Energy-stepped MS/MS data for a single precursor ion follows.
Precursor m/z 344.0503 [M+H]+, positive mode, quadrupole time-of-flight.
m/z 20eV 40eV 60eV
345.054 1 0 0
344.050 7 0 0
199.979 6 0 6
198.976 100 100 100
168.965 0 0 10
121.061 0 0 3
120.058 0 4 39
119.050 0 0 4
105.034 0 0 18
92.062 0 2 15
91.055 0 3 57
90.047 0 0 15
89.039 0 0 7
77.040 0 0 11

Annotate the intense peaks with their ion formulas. 198.976 C8H8BrO+; 168.965 C7H6Br+; 120.058 C8H8O+; 105.034 C7H5O+; 91.055 C7H7+; 90.047 C7H6+; 77.040 C6H5+. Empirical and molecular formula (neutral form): C14H18BrNO4. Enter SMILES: C(c1ccc(OC)cc1Br)N1CC(O)CC1C(=O)OC.
